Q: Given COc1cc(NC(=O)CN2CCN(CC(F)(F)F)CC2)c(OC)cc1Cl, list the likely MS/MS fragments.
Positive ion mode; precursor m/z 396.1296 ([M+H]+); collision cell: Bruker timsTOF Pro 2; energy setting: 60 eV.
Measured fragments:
m/z 70.0661/6(C4H8N+) 83.0109/8(C2H2F3+) 83.0609/2(C4H7N2+) 97.0765/5(C5H9N2+) 98.0844/24(C5H10N2+) 110.0218/57(C3H3F3N+) 112.0998/2(C6H12N2+) 138.0531/100(C5H7F3N+) 166.0720/14 180.0879/2 181.0953/24(C7H12F3N2+)
Collision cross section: 193.4
